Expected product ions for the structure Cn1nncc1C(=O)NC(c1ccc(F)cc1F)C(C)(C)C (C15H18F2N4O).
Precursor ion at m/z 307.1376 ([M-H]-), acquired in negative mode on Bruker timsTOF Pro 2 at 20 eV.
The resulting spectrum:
data <- data.frame(MZ = c(82.040, 149.028, 176.063, 204.083, 224.088, 230.061, 250.067, 287.131, 307.138),
  h = c(10, 5, 3, 58, 5, 100, 21, 9, 39),
  annotation = c("C3H4N3-", NA, NA, "C12H11FNO-", NA, "C11H7FN4O-", "C11H8F2N4O-", "C15H16FN4O-", "C15H17F2N4O-"))
CCS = 179.8
